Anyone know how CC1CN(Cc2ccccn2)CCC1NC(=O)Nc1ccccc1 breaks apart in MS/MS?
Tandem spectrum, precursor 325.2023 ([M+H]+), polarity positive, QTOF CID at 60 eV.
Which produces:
dominant, >30%	82.0655 [C5H8N+] 92.0499 [C6H6N+]
intermediate, 5-30%	65.0388 [C5H5+] 68.0499 [C4H6N+] 80.0499 [C5H6N+] 84.0814 [C5H10N+] 94.0652 [C6H8N+] 96.0811 [C6H10N+] 97.0887 [C6H11N+] 110.0973 [C7H12N+] 121.0764 [C7H9N2+] 153.1023 [C8H13N2O+]
minor, <5%	69.0705 [C5H9+] 77.0392 [C6H5+] 79.0549 [C6H7+] 106.0655 [C7H8N+] 110.0609 [C6H8NO+] 117.0580 [C8H7N+] 131.0750 [C9H9N+] 144.0810 [C10H10N+]
